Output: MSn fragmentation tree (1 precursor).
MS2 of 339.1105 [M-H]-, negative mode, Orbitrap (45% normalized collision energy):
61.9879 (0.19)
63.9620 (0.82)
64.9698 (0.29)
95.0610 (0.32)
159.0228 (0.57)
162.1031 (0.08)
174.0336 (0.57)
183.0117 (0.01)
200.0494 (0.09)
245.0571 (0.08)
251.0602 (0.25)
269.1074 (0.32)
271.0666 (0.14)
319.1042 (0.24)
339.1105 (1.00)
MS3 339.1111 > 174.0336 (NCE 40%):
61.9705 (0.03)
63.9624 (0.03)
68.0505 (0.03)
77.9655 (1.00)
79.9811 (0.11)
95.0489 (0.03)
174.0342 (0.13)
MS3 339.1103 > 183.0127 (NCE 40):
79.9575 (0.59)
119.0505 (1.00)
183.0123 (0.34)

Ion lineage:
C12H18F3N4O2S- -(C7H10F3N)-> C5H8N3O2S-
FORMULA	C12H19F3N4O2S
SMILES	C1CC(NS(=O)(=O)c2c(C)cnn2C)CCN1CC(F)(F)F
